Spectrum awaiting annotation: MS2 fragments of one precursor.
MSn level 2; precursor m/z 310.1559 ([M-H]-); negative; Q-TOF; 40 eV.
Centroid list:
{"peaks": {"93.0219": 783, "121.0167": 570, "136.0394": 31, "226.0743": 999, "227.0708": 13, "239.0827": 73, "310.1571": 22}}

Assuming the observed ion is [M-H]-, M is 310.1559 + 1.0073 = 311.1632 Da.
Mass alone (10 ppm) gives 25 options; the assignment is C18H21N3O2, error -0.6 ppm, RDBE 10.
Fragment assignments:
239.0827 C14H11N2O2-, loss of pyrrolidine (C4H9N)
226.0743 C13H10N2O2-, loss of C5H10N
136.0394 C7H6NO2-, loss of C11H14N2
121.0167 C6H3NO2-, loss of C12H17N2
93.0219 C5H3NO-, loss of C13H17N2O
Formula C18H21N3O2 - structure Oc1ncccc1C(=O)NC(CN1CCCC1)c1ccccc1.
